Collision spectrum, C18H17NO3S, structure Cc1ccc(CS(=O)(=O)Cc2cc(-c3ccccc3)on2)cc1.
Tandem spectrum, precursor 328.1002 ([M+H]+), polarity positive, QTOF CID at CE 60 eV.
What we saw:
105.0702 ... 1000 (C8H9+) / 103.0546 ... 200 (C8H7+) /
79.0543 ... 300 (C6H7+) / 77.0386 ... 316 (C6H5+)
CCS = 170.9
